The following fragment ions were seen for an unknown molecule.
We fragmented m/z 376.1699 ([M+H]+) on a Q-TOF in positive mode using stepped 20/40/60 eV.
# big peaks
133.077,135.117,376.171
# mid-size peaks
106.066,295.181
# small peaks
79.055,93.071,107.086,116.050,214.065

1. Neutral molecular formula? C19H25N3O3S
2. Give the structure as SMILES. c1cc(NC(=O)C2C3CC4CC(C3)CC2C4)cc2c1CCN2S(N)(=O)=O
